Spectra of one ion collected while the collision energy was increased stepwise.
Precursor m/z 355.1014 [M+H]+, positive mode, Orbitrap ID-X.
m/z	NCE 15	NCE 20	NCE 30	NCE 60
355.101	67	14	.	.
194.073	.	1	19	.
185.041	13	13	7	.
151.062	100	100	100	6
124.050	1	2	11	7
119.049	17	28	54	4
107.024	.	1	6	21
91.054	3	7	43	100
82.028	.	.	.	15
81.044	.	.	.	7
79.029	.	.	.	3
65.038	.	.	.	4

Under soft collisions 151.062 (C6H7N4O+) leads; under hard collisions 91.054 (C7H7+) leads.
Fragments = 185.041 C9H7F2O2+, 151.062 C6H7N4O+, 119.049 C8H7O+, 91.054 C7H7+
Formula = C15H13F3N4O3
Smiles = Cc1noc2ncnc(NC(CO)c3ccccc3OC(F)(F)F)c12
